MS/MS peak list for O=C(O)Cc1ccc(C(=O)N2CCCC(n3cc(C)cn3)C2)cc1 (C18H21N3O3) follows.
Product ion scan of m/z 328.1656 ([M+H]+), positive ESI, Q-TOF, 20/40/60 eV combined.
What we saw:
77.0394=0.09 (C6H5+),79.0549=0.14 (C6H7+),84.0816=0.07 (C5H10N+),89.0392=0.10 (C7H5+),135.0445=0.09 (C8H7O2+),163.0395=1.00 (C9H7O3+),246.1130=0.26 (C14H16NO3+),328.1662=0.37 (C18H22N3O3+)
CCS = 182.9
